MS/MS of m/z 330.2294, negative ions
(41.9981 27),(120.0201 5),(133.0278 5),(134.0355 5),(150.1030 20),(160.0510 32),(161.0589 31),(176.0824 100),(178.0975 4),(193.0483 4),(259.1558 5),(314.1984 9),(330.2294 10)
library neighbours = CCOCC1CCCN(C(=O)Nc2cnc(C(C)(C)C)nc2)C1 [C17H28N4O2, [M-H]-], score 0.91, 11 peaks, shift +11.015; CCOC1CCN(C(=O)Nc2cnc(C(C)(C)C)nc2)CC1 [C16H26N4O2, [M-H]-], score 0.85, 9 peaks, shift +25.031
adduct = [M-H]-
candidate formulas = C18H37NS2 (-0.2 ppm), C18H29N5O (-1.6 ppm), C13H29F4N5 (+2.3 ppm), C17H33NO5 (+2.4 ppm)
formula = C18H29N5O
fragments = 176.0824 C9H10N3O-; 161.0589 C8H7N3O-; 160.0510 C8H6N3O-
smiles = CC(C)(C)c1ncc(NC(=O)N2CCCC(N3CCCC3)C2)cn1
instrument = Orbitrap ID-X
collision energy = NCE 60%
